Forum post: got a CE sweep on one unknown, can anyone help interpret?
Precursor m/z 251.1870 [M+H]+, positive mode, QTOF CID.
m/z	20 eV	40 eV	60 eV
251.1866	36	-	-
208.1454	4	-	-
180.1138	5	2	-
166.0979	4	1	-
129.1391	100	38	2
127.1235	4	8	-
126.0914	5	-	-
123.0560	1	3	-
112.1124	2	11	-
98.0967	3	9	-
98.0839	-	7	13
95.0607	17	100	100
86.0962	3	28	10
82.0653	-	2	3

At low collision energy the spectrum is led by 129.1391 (C7H17N2+); at high energy, 95.0607 (C5H7N2+) takes over.
Identify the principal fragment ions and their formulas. 129.1391 C7H17N2+; 112.1124 C7H14N+; 98.0839 C5H10N2+; 95.0607 C5H7N2+; 86.0962 C5H12N+. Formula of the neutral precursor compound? C13H22N4O. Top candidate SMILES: CCC1CN(C)CCN1C(=O)Cc1cnn(C)c1.
